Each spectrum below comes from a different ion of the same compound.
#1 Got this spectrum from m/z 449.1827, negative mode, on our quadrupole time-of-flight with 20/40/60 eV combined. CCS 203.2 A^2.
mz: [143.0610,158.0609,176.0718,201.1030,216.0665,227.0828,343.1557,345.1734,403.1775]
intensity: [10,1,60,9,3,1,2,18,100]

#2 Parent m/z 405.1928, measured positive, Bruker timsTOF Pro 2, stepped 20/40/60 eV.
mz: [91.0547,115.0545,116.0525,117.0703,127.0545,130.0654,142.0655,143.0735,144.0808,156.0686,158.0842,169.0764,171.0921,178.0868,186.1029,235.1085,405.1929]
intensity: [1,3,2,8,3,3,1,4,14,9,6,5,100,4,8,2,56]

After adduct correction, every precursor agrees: 404.1845 from 449.1827 as [M+HCOO]-; 404.1855 from 405.1928 as [M+H]+.
1. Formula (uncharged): C23H24N4O3
2. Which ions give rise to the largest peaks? from the [M+H]+ precursor, 186.1029 C11H12N3+; 171.0921 C11H11N2+; 156.0686 C10H8N2+; 144.0808 C10H10N+; 117.0703 C9H9+
3. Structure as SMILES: CC(NC(=O)COc1cccc(N2CCCC2=O)c1)c1ccc(-n2ccnc2)cc1
4. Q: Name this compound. N-{1-[4-(1H-imidazol-1-yl)phenyl]ethyl}-2-[3-(2-oxopyrrolidin-1-yl)phenoxy]acetamide
